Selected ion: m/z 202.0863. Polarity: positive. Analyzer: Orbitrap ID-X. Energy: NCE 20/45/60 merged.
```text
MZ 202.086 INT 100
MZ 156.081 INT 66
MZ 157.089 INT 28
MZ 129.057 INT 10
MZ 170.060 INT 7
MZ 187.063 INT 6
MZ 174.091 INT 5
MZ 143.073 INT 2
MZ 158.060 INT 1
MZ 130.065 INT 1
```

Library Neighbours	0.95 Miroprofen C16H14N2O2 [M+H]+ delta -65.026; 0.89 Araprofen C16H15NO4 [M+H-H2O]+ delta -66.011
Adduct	[M+H]+
Candidate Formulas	C12H11NO2 (+0.2 ppm), C4H13ClFN5O (-1.2 ppm), C5H11N7S (-3.2 ppm), C7H14F3NS (-4.4 ppm); 5 CHNOPSFCl formulas within 5 ppm
Formula	C12H11NO2
Fragments	187.063 C11H9NO2+, 174.091 C11H12NO+, 170.060 C11H8NO+, 157.089 C11H11N+, 156.081 C11H10N+, 129.057 C9H7N+
Neutral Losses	CH3 (a methyl radical) to 187.063, CO (carbon monoxide) to 174.091, CH2O2 (formic acid (or H2O + CO)) to 156.081
Smiles	CC(C(=O)O)c1cnc2ccccc2c1
Name	2-(quinolin-3-yl)propanoic acid
